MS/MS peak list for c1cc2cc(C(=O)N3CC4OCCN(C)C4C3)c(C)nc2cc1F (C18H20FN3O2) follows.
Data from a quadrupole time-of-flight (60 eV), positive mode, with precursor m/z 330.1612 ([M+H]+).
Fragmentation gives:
(112.0756 3) <C6H10NO+>
(115.0540 3)
(133.0451 100)
(140.0499 6) <C10H6N+>
(146.0403 7) <C9H5FN+>
(158.0404 4) <C10H5FN+>
(159.0477 6) <C10H6FN+>
(160.0563 95) <C10H7FN+>
(162.0712 15) <C10H9FN+>
(188.0512 9) <C11H7FNO+>
(190.0666 13) <C11H9FNO+>
Collision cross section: 177.9
